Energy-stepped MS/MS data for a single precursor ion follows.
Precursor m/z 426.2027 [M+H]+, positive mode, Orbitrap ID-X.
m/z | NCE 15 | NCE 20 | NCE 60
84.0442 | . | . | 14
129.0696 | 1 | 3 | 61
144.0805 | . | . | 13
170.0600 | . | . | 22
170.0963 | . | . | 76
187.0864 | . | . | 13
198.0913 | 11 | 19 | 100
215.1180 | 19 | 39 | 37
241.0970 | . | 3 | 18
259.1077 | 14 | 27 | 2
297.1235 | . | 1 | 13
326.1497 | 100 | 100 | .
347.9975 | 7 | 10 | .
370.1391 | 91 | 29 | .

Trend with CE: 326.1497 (C18H20N3O3+) dominant early, 198.0913 (C13H12NO+) dominant late.
fragments	370.1391 C19H20N3O5+, 326.1497 C18H20N3O3+, 297.1235 C17H17N2O3+, 259.1077 C14H15N2O3+, 241.0970 C14H13N2O2+, 215.1180 C13H15N2O+, 198.0913 C13H12NO+, 187.0864 C11H11N2O+
formula	C23H27N3O5
smiles	C(CC#Cc1cccc2c1CN(C1CCC(=O)NC1=O)C2=O)CNC(=O)OC(C)(C)C
